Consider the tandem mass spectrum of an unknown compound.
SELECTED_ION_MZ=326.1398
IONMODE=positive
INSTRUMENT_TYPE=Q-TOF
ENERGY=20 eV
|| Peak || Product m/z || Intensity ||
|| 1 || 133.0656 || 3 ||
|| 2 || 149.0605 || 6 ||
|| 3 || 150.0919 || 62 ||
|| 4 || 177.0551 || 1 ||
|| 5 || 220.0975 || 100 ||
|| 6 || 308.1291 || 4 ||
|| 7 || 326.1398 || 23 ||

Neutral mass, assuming [M+H]+: 326.1398 - 1.0073 = 325.1325 Da.
There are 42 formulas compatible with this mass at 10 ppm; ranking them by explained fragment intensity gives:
C19H19NO4 +3.4 ppm, 100%
C14H20ClN5O2 +6.1 ppm, 100%
C13H20N5O3P +6.6 ppm, 100%
C12H16FN7O3 +8.2 ppm, 100%
Tied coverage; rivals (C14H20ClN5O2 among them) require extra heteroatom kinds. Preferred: C19H19NO4, +3.4 ppm, RDBE 11.
Given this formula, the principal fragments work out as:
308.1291 C19H18NO3+, loss of water (H2O)
220.0975 C12H14NO3+, loss of C7H6O
150.0919 C9H12NO+, loss of C10H8O3
149.0605 C9H9O2+, loss of C10H11NO2
Annotated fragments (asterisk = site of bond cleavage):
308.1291 *C(=O)c1ccc(CCC(=O)N2CCOc3ccccc3C2)cc1
150.0919 *N1CCOc2ccccc2C1
149.0605 *CCc1ccc(C(=O)O)cc1
The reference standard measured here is 4-[3-oxo-3-(2,3,4,5-tetrahydro-1,4-benzoxazepin-4-yl)propyl]benzoic acid, C19H19NO4, O=C(O)c1ccc(CCC(=O)N2CCOc3ccccc3C2)cc1.
